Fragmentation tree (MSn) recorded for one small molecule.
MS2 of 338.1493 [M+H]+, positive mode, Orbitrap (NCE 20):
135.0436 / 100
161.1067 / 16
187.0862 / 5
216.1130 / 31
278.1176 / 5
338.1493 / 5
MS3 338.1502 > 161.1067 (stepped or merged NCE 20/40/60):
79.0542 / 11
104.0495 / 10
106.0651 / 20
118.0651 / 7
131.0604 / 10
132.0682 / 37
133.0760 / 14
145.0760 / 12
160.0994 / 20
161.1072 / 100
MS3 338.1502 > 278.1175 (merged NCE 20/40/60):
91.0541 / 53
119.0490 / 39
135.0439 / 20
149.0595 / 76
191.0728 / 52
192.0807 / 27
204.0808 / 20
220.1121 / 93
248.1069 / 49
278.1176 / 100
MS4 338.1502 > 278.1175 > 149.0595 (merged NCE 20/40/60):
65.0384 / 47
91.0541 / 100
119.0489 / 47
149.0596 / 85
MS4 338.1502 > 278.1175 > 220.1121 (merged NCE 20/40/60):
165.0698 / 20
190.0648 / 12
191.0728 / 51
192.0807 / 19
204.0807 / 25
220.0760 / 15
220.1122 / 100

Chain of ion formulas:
C19H20N3O3+ -(C9H7NO3)-> C10H13N2+
C19H20N3O3+ -(CH4N2O)-> C18H16NO2+ -(C2H2O2)-> C16H14N+
Top-ranked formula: C19H19N3O3. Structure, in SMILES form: CCn1cc(NC(=O)NCc2ccc3c(c2)OCO3)c2ccccc21.
